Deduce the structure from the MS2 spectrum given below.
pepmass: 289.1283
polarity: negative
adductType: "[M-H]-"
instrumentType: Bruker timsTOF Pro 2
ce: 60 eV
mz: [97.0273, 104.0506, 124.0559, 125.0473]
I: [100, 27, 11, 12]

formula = C12H17F3N4O
smiles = O=c1nc(CN2CCC(C(F)(F)F)C3(CCC3)C2)[nH][nH]1
